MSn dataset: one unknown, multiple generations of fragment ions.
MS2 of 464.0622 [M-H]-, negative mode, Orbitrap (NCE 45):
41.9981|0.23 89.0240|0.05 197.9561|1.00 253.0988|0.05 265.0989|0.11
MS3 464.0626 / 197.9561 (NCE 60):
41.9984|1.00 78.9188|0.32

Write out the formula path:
C23H19BrN3O3-, minus C16H14N2O2 gives C7H5BrNO-
Formula	C23H20BrN3O3
Smiles	O=C(NCc1ccc(NC(=O)c2cc3c([nH]c2=O)CCC3)cc1)c1ccc(Br)cc1
